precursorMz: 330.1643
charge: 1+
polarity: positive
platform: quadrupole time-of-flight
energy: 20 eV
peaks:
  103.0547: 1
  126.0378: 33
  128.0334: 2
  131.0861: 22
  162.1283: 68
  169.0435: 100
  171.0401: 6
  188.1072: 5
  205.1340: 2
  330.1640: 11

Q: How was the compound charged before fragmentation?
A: [M+H]+
Q: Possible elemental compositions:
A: C10H25ClFN7S (+1.7 ppm), C18H23N3OS (+2.6 ppm), C10H19F4N7O (-5.2 ppm); 40 CHNOPSFCl formulas within 10 ppm
Q: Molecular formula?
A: C18H23N3OS
Q: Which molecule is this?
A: 3-methyl-1-[1-(4-methyl-1,3-thiazol-2-yl)ethyl]-3-[(1-phenylcyclopropyl)methyl]urea
Q: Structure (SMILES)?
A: Cc1csc(C(C)NC(=O)N(C)CC2(c3ccccc3)CC2)n1
